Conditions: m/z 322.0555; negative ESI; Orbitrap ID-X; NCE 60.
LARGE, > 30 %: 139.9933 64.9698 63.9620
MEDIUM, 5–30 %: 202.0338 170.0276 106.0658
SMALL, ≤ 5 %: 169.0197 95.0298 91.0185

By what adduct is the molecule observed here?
[M-H]-
Mass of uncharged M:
323.0628
What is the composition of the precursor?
C15H13FNO4S-
Assign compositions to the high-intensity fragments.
139.9933 C6H4O2S-, 64.9698 HO2S-, 63.9620 O2S-
What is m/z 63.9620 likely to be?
O2S-
Q: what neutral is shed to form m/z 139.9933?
C9H9FNO2
Molecular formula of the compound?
C15H14FNO4S
Compute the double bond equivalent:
9
Predicted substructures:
carboxylic acid, sulfonamide, benzene ring, aryl fluoride
Give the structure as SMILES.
CN(Cc1ccc(F)cc1)S(=O)(=O)c1ccc(C(=O)O)cc1
